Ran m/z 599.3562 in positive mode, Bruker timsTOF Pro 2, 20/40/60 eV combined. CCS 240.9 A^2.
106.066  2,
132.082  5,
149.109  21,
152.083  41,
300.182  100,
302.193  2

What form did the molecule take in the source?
[2M+H]+
Give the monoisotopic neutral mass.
299.1746
Which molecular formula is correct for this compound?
C16H21N5O
Translate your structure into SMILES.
Cc1nn(C)c(C)c1NC(=O)N1CCCC1c1cccnc1
